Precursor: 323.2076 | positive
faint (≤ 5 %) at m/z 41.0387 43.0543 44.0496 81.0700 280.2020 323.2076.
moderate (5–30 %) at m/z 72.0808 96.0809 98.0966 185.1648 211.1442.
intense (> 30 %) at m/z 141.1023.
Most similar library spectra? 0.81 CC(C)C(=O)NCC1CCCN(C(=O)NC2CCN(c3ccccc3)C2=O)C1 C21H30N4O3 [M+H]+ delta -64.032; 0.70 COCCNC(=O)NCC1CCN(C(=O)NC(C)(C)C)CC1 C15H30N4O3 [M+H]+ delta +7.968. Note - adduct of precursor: [M+H]+. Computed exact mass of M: 322.2005. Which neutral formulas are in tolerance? C14H28F2N4S (+0.2 ppm), C16H26N4O3 (-0.5 ppm), C9H23FN10O2 (+4.3 ppm), C16H29ClF2N2 (+4.9 ppm); 10 CHNOPSFCl formulas within 5 ppm. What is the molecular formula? C16H26N4O3. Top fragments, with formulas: 211.1442 C11H19N2O2+; 185.1648 C10H21N2O+; 141.1023 C7H13N2O+; 98.0966 C6H12N+; 96.0809 C6H10N+; 72.0808 C4H10N+; 44.0496 C2H6N+; 43.0543 C3H7+. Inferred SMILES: CC(C)C(=O)NCC1CCCN(C(=O)Nc2c(C)noc2C)C1. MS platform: Orbitrap ID-X. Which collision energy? merged NCE 20/30/60.
